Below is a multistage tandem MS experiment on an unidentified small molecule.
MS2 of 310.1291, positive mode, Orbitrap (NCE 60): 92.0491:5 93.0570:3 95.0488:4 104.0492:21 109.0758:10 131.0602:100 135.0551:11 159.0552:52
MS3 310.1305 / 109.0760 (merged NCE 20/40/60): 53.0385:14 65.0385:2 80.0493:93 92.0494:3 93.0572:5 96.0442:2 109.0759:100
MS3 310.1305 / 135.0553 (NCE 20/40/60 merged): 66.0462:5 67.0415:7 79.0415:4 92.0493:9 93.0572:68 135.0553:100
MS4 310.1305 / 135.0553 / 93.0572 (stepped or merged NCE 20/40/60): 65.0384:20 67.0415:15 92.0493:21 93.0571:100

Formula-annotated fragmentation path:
C16H16N5O2+, minus C10H7N3O2 gives C6H9N2+
C16H16N5O2+, minus C9H9N3O gives C7H7N2O+, minus CNO gives C6H7N+
1. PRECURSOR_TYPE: [M+H]+
2. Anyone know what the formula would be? C16H15N5O2
3. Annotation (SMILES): O=C(NCc1cccnc1)NCc1nccnc1-c1ccco1
